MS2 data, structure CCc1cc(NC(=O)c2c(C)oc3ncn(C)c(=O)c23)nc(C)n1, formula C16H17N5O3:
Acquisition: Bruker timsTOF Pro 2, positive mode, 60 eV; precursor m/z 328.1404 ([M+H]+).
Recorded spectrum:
mass_to_charge = [80.013,97.077,98.061,121.076,122.024,123.079,138.103,139.087,150.019,190.062,191.045]
h = [201,286,364,71,192,443,999,129,529,87,589]
label = ["","","","C7H9N2+","","","C7H12N3+","","","C9H8N3O2+","C9H7N2O3+"]
Ion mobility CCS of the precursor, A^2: 179.6
